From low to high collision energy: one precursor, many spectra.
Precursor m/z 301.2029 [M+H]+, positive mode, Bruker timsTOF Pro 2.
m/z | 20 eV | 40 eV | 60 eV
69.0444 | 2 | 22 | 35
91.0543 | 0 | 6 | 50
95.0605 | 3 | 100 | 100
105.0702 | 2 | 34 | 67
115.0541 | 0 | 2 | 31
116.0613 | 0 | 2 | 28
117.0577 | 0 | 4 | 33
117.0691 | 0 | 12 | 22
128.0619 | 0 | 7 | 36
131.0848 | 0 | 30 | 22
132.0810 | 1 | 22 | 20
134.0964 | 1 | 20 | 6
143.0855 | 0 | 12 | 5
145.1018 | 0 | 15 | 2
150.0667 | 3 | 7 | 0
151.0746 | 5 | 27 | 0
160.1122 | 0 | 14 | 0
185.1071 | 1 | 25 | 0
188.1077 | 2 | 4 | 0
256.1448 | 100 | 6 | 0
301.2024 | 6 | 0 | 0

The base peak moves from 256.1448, C15H18N3O+, at the lowest energy to 95.0605, C5H7N2+, at the highest.
Fragments: 256.1448 C15H18N3O+, 185.1071 C12H13N2+, 160.1122 C11H14N+, 151.0746 C7H9N3O+, 145.1018 C11H13+, 143.0855 C11H11+, 134.0964 C9H12N+, 132.0810 C9H10N+
Formula: C17H24N4O
Smiles: Cc1ccc(C(CNC(=O)C(C)n2ccnc2)N(C)C)cc1
